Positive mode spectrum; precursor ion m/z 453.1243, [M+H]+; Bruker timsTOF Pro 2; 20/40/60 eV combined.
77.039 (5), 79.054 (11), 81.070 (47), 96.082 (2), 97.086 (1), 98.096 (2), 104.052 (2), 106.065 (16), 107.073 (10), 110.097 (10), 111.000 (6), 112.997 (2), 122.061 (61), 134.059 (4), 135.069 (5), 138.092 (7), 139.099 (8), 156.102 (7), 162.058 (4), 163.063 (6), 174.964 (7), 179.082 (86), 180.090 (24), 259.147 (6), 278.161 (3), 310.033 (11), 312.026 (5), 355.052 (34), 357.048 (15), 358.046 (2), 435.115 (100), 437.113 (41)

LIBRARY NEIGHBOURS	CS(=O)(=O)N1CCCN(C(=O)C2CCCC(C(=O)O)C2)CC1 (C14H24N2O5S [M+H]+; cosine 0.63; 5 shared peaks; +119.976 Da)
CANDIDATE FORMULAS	C21H25ClN2O5S (-0.5 ppm), C16H26Cl2F4N4S (-4.7 ppm), C19H19ClF6N4 (-7.1 ppm); 330 CHNOPSFCl formulas within 10 ppm
FORMULA	C21H25ClN2O5S
GROUPS	amide, alcohol, aniline nitrogen, sulfonamide, benzene ring, aryl chloride
SMILES	CN(c1ccc(OCC(=O)NC2CCC(O)CC2)cc1)S(=O)(=O)c1ccc(Cl)cc1
NAME	N-(4-hydroxycyclohexyl)-2-[4-(N-methyl-4-chlorobenzenesulfonamido)phenoxy]acetamide
